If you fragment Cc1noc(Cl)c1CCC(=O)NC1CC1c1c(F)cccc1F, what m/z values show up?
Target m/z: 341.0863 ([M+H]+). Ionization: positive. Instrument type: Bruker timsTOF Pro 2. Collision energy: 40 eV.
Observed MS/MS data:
peaks <- data.frame(mz = c(75.996, 102.011, 127.036, 130.006, 133.045, 135.049, 150.072, 151.036, 153.052, 155.055, 170.078, 172.016),
  i = c(9, 4, 55, 15, 14, 8, 9, 3, 30, 8, 100, 3),
  ion = c("C2H3ClN+", "C4H5ClN+", "C7H5F2+", "C5H5ClNO+", NA, NA, "C9H9FN+", "C9H5F2+", "C9H7F2+", "C8H7F2N+", "C9H10F2N+", "C7H7ClNO2+"))
Collision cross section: 170.9
